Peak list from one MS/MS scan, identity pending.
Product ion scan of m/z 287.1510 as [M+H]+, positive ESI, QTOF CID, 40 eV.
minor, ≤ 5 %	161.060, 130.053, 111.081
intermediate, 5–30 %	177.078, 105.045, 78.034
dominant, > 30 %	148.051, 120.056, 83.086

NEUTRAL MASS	286.1430
PRECURSOR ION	C15H19N4O2+
FRAGMENTS	177.078 C8H9N4O+; 148.051 C7H6N3O+; 120.056 C6H6N3+; 83.086 C6H11+; 78.034 C5H4N+
FORMULA	C15H18N4O2
RDBE	9
GROUPS	amide; pyridine
SMILES	CC1(C)CC(C(=O)NCc2nc(-c3ccccn3)no2)C1
